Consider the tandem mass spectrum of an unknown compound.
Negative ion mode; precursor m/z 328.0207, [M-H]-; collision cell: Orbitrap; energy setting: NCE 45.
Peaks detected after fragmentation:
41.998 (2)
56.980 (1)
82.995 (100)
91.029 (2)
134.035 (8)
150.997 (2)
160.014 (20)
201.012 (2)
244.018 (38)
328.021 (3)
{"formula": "C15H11N3O2S2", "smiles": "O=C(Nc1cccc(NC(=O)c2cccs2)n1)c1cccs1"}
